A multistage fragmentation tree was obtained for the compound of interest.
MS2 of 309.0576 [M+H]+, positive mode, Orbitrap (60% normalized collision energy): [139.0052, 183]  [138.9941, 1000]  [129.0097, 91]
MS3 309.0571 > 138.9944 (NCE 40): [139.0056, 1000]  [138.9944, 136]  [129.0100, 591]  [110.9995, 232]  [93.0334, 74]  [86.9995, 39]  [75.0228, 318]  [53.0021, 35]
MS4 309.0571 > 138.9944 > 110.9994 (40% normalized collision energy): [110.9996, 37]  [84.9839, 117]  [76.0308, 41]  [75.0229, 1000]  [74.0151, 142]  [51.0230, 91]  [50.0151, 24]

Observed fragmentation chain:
C13H14ClN4OS+ -(C6H10N4S)-> C7H4ClO+ -(CO)-> C6H4Cl+
1. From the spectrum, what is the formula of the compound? C13H13ClN4OS
2. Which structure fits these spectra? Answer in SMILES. c1cc(Cl)ccc1C(=O)N1CCCn2c(SC)nnc21
